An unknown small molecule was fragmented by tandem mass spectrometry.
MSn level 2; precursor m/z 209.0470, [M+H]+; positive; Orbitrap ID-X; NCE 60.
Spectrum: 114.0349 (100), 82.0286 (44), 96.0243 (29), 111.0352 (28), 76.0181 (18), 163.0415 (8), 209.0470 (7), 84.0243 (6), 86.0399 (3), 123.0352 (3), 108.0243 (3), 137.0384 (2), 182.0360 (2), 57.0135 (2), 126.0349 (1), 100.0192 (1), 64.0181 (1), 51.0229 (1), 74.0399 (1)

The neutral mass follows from [M+H]+ as 209.0470 - 1.0073 = 208.0397 Da.
Note: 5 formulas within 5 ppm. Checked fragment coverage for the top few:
C8H5FN4O2 +0.3 ppm, 100%
C9H9N2O2P -2.1 ppm, 26%
C10H9ClN2O -3.0 ppm, 26%
No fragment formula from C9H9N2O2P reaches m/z 96.0243, yet C8H5FN4O2 explains it as C5H3FN+.
The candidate C8H5FN4O2 wins on explained fragment intensity; error +0.3 ppm, RDBE 8.
Top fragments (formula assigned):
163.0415 C7H4FN4+, loss of formic acid (or H2O + CO) (CH2O2)
96.0243 C5H3FN+, loss of C3H3N3O2
76.0181 C5H2N+, loss of C3H4FN3O2
Pretty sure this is n1cn(-c2ncccc2F)nc1C(=O)O - formula checks out as C8H5FN4O2.
